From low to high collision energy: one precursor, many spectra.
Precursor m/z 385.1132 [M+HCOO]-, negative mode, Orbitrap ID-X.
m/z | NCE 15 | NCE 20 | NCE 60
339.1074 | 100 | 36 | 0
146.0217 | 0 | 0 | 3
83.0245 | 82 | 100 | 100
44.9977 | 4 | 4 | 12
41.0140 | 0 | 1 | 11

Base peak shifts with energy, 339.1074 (C15H14F3N4O2-) first, then 83.0245 (C3H3N2O-) at the top of the ramp.
Q: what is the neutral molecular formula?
C15H15F3N4O2
Proposed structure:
Cc1nc(C2(NC(=O)c3ccc(C(F)(F)F)nc3)CCCC2)no1
